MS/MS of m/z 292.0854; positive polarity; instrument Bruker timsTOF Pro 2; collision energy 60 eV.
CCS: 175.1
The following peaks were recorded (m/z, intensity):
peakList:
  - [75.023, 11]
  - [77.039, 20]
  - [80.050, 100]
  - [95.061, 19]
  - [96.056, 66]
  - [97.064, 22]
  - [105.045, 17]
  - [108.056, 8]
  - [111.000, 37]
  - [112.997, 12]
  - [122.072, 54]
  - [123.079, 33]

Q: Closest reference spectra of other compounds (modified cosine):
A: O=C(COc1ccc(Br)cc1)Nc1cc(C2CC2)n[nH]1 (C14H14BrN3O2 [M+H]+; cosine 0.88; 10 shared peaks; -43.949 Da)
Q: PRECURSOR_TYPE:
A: [M+H]+
Q: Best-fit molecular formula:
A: C14H14ClN3O2
Q: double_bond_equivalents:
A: 9
Q: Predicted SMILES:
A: O=C(COc1ccc(Cl)cc1)Nc1cc(C2CC2)n[nH]1
